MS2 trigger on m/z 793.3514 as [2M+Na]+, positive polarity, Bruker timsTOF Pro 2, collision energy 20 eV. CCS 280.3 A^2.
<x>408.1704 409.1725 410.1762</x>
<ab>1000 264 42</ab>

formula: C21H24FN3O3
precursor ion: C42H48F2N6NaO6+
